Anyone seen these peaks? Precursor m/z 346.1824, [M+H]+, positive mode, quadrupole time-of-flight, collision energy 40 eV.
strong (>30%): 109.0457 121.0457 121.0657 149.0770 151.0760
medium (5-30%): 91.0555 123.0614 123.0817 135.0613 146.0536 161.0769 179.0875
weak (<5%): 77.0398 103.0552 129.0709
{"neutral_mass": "345.1740", "precursor_ion": "C20H25FNO3+", "fragments": "149.0770 C10H10F+, 135.0613 C9H8F+, 123.0614 C8H8F+, 121.0457 C8H6F+, 109.0457 C7H6F+", "diagnostic_ions": "109.0457 = fluorobenzyl", "formula": "C20H24FNO3", "rdbe": "9", "groups": "methoxy, secondary amine, benzene ring, aryl fluoride", "smiles": "COc1ccc(OC)c(CNC2(c3ccc(F)cc3)CCOCC2)c1"}
